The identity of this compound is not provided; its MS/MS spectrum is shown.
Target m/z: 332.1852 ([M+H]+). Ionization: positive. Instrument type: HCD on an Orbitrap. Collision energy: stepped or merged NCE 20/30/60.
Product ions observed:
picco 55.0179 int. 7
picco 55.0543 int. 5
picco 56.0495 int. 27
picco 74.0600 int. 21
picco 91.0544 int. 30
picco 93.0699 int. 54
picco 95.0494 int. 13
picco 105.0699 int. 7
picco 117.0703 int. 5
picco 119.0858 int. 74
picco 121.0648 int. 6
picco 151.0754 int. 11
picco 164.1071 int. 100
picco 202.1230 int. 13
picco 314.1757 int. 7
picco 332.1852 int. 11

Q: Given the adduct [M+H]+, what is the neutral mass? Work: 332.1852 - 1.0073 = 331.1779 Da.
Q: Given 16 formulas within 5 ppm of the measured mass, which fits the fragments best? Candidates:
C19H25NO4 -1.3 ppm, 100%
C12H22FN7O3 +3.3 ppm, 98%
C12H25N7O2S -3.4 ppm, 96%
Result: C19H25NO4 (-1.3 ppm, RDBE 8). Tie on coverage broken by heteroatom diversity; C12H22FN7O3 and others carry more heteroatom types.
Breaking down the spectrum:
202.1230 C13H16NO+, loss of C6H10O3
164.1071 C10H14NO+, loss of C9H12O3
119.0858 C9H11+, loss of C10H15NO4
93.0699 C7H9+, loss of C12H17NO4
91.0544 C7H7+, loss of C12H19NO4; benzyl/tropylium
74.0600 C3H8NO+, loss of C16H18O3
56.0495 C3H6N+, loss of C16H20O4
Likely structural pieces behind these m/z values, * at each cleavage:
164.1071 *NC(=O)Cc1ccccc1CC
119.0858 *Cc1ccccc1CC
Result: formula C19H25NO4, SMILES CCc1ccccc1CC(=O)NC1CCOC2(C1)CC(C(=O)O)C2
